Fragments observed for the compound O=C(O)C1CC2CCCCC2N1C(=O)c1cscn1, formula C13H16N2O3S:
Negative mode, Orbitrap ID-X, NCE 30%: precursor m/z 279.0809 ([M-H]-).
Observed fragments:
Abundant [>30%]: 208.0794, 235.0902
Less abundant [5-30%]: 83.9909, 201.1025, 261.0695, 279.0801
Low abundance [<5%]: 57.9752
